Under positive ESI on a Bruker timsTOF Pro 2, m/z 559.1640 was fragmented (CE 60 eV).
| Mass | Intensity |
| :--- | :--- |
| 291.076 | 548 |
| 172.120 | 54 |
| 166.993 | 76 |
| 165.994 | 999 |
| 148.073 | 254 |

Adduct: [2M+Na]+
Formula: C12H16N2O3S
Fragments: 148.073 C7H11NNaO+
Smiles: O=C(O)CC1CCCCN1C(=O)Cc1cscn1
